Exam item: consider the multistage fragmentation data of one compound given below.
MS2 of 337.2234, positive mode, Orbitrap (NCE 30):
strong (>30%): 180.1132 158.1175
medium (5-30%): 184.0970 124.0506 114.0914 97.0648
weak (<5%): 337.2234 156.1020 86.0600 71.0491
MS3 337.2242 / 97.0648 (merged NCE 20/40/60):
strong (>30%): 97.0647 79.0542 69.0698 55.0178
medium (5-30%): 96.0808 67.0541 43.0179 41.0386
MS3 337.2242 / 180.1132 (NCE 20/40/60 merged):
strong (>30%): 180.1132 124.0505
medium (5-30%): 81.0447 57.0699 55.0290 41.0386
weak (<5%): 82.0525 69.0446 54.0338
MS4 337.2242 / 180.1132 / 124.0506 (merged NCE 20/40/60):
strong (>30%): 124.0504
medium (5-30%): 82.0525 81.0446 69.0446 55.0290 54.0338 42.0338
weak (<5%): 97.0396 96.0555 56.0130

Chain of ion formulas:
C17H29N4O3+, minus C11H20N4O2 gives C6H9O+
C17H29N4O3+, minus C8H15NO2 gives C9H14N3O+, minus C4H8 gives C5H6N3O+
Ionization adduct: [M+H]+. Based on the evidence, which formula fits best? C17H28N4O3. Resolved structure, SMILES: C1(C2COCCN2C(=O)Nc2cnn(CCCC)c2C)CCCO1.
